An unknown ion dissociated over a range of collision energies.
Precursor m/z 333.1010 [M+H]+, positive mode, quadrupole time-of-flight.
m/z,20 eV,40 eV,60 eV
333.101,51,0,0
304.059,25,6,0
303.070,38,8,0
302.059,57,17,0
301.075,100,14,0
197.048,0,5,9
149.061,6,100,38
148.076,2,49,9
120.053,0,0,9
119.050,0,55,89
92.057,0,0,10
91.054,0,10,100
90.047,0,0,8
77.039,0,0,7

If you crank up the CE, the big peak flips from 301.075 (C16H14ClN2O2+) to 91.054 (C7H7+).
FRAGMENTS	302.059 C16H13ClNO3+; 301.075 C16H14ClN2O2+; 149.061 C9H9O2+; 148.076 C9H10NO+; 119.050 C8H7O+; 91.054 C7H7+
FORMULA	C17H17ClN2O3
SMILES	CNC(=O)c1ccc(NCc2cccc(C(=O)OC)c2)cc1Cl
